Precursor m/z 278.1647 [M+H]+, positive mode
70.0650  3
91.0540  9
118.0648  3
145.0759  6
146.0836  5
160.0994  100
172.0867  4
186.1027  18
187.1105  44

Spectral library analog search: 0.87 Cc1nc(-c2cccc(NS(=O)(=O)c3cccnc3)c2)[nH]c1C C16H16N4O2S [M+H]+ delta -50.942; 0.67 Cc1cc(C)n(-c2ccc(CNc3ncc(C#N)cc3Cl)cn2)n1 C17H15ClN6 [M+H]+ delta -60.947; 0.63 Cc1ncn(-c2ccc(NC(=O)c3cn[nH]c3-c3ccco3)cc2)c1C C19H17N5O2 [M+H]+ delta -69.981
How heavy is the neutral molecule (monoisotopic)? 277.1579
Formulas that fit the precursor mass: C8H17F2N9 (-0.3 ppm), C10H23N5O2S (+0.6 ppm), C18H19N3 (-1.7 ppm); 4 CHNOPSFCl formulas within 5 ppm
What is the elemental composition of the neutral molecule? C18H19N3
Assign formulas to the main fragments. 187.1105 C11H13N3+; 186.1027 C11H12N3+; 172.0867 C10H10N3+; 91.0540 C7H7+
Which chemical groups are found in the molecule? aniline nitrogen; benzene ring; imidazole
Give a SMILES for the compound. Cc1nc(-c2cccc(NCc3ccccc3)c2)[nH]c1C
Instrument: Orbitrap ID-X
Energy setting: NCE 60%
